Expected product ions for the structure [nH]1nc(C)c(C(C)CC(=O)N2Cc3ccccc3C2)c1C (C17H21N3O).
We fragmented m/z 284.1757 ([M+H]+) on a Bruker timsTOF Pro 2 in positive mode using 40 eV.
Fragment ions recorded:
123.0924 100
146.0605 7
120.0813 6
82.0659 3
118.0658 2
Ion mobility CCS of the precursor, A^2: 175.9
